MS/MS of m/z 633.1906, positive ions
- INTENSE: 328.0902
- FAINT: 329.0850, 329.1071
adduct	[2M+Na]+
formula	C12H17F2N3O2S
instrument	Bruker timsTOF Pro 2
collision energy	60 eV
ccs	229.0
